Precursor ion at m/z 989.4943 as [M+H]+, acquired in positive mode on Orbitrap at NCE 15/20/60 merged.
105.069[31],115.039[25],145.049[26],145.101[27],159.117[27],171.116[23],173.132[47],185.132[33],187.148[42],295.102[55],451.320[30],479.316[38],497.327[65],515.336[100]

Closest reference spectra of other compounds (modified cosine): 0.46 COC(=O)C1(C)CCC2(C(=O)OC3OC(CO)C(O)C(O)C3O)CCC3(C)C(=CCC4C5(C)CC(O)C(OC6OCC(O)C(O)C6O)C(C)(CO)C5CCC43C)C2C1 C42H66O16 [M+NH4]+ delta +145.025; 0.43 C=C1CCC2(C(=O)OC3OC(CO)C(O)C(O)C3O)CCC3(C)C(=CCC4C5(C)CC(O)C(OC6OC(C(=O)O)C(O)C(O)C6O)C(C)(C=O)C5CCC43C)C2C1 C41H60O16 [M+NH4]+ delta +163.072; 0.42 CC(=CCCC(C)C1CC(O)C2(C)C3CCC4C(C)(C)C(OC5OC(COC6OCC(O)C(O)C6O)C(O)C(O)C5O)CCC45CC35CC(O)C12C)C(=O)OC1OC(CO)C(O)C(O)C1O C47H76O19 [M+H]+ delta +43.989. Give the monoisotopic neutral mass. 988.4879. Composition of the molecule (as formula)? C48H76O21. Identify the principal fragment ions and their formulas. 295.102 C11H19O9+, 145.049 C6H9O4+, 115.039 C5H7O3+. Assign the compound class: Lipids and lipid-like molecules > Prenol lipids. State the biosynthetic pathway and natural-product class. Terpenoids > Triterpenoids. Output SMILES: COC(=O)C1(C)CCC2(C(=O)OC3OC(CO)C(O)C(O)C3O)CCC3(C)C(=CCC4C5(C)CC(O)C(OC6OCC(OC7OC(CO)C(O)C(O)C7O)C(O)C6O)C(C)(CO)C5CCC43C)C2C1. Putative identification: Esculentoside H.
